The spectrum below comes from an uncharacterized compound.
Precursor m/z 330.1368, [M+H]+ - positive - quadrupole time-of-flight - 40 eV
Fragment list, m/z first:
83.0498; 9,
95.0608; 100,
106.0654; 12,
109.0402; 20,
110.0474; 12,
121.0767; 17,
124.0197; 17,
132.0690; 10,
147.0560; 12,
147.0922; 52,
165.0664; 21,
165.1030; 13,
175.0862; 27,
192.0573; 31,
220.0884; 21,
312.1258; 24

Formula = C16H16FN5O2
Rdbe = 11
Groups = pyridine; pyrazole; aryl fluoride
Smiles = C1(c2nnc(-c3ccncc3F)o2)CCCOC1c1cnn(C)c1
